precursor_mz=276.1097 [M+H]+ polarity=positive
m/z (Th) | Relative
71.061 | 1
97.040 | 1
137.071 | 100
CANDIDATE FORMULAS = C9H14FN5O4 (-2.0 ppm), C12H13N5O3 (+2.1 ppm), C8H18FNO8 (+2.8 ppm); 23 CHNOPSFCl formulas within 10 ppm
FORMULA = C12H13N5O3
PRECURSOR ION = C12H14N5O3+
FRAGMENTS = 137.071 C7H9N2O+
SMILES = O=[N+]([O-])c1cccnc1NCc1cc2n(n1)CCCO2
NAME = 3-nitro-N-({5H,6H,7H-pyrazolo[3,2-b][1,3]oxazin-2-yl}methyl)pyridin-2-amine
INSTRUMENT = Bruker timsTOF Pro 2
COLLISION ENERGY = stepped 20/40/60 eV
CCS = 160.6
